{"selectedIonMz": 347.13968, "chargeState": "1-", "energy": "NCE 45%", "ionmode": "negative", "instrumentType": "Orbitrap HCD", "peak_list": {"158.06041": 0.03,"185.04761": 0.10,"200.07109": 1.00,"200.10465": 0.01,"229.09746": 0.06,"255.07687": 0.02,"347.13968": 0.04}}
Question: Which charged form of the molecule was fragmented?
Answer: [M-H]-
Question: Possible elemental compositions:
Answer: C11H18F2N8O3 (-0.1 ppm), C21H20N2O3 (-1.3 ppm), C12H26ClFN2O6 (+1.8 ppm); 32 CHNOPSFCl formulas within 5 ppm
Question: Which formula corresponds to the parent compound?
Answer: C21H20N2O3
Question: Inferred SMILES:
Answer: c1cccc(CC(=O)N2CCc3c([nH]c4ccc(C(=O)OC)cc34)C2)c1
